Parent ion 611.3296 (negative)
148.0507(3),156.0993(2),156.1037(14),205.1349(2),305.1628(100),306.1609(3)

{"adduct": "[2M-H]-", "neutral_mass": "306.1692", "formula": "C15H22N4O3", "precursor_ion": "C30H43N8O6-", "fragments": "305.1628 C15H21N4O3-, 156.1037 C8H14NO2-, 148.0507 C7H6N3O-", "rdbe": "7", "groups": "carboxylic acid, amide, piperidine", "smiles": "n1(CC(=O)N2CCCC(CCC(=O)O)C2)cc(C2CC2)nn1", "name": "3-{1-[2-(4-cyclopropyl-1H-1,2,3-triazol-1-yl)acetyl]piperidin-3-yl}propanoic acid", "instrument": "Bruker timsTOF Pro 2", "collision_energy": "stepped 20/40/60 eV", "ccs": "242.1"}
